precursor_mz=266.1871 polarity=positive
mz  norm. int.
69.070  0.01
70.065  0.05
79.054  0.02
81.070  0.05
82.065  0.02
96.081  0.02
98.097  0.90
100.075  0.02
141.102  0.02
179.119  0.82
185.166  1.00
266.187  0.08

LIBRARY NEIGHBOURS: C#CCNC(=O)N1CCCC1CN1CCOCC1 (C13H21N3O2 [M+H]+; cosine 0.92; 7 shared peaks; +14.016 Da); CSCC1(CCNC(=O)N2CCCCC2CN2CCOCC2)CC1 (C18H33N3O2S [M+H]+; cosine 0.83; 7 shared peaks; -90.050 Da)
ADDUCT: [M+H]+
NEUTRAL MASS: 265.1790
FORMULA: C14H23N3O2
RDBE: 5
SMILES: C#CCNC(=O)N1CCCCC1CN1CCOCC1
INSTRUMENT: Bruker timsTOF Pro 2
COLLISION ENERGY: stepped 20/40/60 eV
CCS: 161.1
